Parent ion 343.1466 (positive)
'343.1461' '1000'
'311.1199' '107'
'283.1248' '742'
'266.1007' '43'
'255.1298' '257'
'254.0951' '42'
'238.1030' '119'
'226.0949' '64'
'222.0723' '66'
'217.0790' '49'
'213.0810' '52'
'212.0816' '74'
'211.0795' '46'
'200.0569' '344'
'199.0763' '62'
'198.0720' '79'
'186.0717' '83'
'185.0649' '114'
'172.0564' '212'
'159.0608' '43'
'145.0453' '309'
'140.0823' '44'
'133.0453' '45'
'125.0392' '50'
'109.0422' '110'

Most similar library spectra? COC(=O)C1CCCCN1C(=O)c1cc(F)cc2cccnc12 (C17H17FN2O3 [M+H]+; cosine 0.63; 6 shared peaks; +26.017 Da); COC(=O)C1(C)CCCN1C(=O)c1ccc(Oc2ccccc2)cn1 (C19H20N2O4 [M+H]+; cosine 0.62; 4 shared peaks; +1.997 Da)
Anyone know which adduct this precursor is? [M+H]+
What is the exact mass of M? 342.1380
Formula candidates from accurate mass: C10H24FN6O2PS (-2.9 ppm), C19H19FN2O3 (+4.0 ppm), C17H21F3N2S (+4.6 ppm), C16H23FN2O3S (-5.9 ppm), C14H17F3N6O (-6.6 ppm); 66 CHNOPSFCl formulas within 10 ppm
Deduce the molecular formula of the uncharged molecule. C19H19FN2O3
Fragmentation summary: 311.1199 C18H16FN2O2+; 283.1248 C17H16FN2O+; 255.1298 C16H16FN2+; 213.0810 C13H10FN2+; 200.0569 C11H8N2O2+; 186.0717 C12H9FN+; 172.0564 C11H7FN+; 145.0453 C10H6F+
Losses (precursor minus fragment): CH4O (methanol) to 311.1199
Any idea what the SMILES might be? COC(=O)c1cc(C(=O)NC2CCCC2c2ccc(F)cc2)ccn1
Which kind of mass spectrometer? Bruker timsTOF Pro 2
Energy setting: stepped 20/40/60 eV
